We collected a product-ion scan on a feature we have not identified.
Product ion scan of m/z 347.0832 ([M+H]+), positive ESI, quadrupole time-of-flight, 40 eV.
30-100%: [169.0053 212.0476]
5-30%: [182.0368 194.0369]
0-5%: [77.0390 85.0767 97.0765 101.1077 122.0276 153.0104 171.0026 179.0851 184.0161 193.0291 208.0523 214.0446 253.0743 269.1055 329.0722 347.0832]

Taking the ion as [M+H]+, the neutral mass is 347.0832 - 1.0073 = 346.0759 Da.
115 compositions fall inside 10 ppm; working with C14H19ClN2O4S (+1.5 ppm; RDBE 6).
Diagnostic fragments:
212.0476 C10H11ClNO2+, loss of C4H9NO2S
194.0369 C10H9ClNO+, loss of C4H11NO3S
184.0161 C8H7ClNO2+, loss of C6H13NO2S
182.0368 C9H9ClNO+, loss of C5H11NO3S
169.0053 C8H6ClO2+, loss of C6H14N2O2S
Bond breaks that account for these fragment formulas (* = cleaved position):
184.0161 *N(*)Cc1c(Cl)cccc1C(=O)O
169.0053 *Cc1c(Cl)cccc1C(=O)O
Match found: C14H19ClN2O4S / CC1CN(Cc2c(Cl)cccc2C(=O)O)CCN1S(C)(=O)=O
